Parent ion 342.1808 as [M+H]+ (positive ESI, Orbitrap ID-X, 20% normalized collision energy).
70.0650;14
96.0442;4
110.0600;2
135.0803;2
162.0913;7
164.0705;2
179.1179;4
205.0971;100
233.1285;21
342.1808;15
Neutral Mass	341.1739
Candidate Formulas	C11H27N5O5S (+0.7 ppm), C19H23N3O3 (-1.2 ppm), C14H23F4N3O2 (+2.6 ppm); 20 CHNOPSFCl formulas within 5 ppm
Formula	C19H23N3O3
Fragments	233.1285 C13H17N2O2+; 205.0971 C11H13N2O2+; 179.1179 C10H15N2O+; 162.0913 C10H12NO+; 70.0650 C4H8N+
Smiles	C1(Oc2ccc(C)cn2)CCN(C(=O)Nc2ccccc2OCC)C1
